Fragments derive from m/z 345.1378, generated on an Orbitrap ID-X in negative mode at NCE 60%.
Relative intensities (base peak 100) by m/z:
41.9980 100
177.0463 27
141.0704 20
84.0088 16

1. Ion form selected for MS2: [M-H]-
2. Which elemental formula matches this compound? C19H23ClN2O2
3. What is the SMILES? Cn1cccc1C(O)CNC(=O)C1(c2ccc(Cl)cc2)CCCC1
